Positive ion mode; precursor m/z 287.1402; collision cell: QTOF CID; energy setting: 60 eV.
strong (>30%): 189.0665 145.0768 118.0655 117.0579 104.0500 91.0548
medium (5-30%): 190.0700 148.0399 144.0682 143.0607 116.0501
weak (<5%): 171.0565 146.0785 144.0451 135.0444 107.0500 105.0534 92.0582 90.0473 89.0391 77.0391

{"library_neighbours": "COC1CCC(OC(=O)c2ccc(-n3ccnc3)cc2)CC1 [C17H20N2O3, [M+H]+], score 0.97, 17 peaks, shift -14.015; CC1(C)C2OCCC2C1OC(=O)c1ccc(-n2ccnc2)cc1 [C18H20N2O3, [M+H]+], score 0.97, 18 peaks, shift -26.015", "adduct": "[M+H]+", "formula": "C16H18N2O3", "fragments": "189.0665 C10H9N2O2+, 145.0768 C9H9N2+, 144.0682 C9H8N2+, 143.0607 C9H7N2+, 91.0548 C7H7+", "diagnostic_ions": "77.0391 = phenyl", "smiles": "O=C(OCC1CCOCC1)c1ccc(-n2ccnc2)cc1"}
